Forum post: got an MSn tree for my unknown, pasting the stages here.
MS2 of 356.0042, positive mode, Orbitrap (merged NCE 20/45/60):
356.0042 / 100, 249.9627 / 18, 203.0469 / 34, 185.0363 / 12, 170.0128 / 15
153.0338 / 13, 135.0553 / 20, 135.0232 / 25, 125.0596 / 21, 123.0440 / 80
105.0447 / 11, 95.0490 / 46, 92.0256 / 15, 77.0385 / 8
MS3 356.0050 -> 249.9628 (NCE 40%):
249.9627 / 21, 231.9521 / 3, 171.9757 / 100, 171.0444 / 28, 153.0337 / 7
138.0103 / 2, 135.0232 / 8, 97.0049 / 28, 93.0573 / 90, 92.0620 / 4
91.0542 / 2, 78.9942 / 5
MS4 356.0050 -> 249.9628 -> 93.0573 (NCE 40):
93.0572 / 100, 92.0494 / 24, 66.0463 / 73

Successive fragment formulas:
C14H16BrNO3P+ -(C7H6O)-> C7H10BrNO2P+ -(CH3BrO2P)-> C6H7N+
Adduct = [M+H]+
Formula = C14H15BrNO3P
Name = 4-methoxyphenyl N-(3-bromophenyl)-P-methylphosphonamidoate
Smiles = COc1ccc(OP(C)(=O)Nc2cccc(Br)c2)cc1
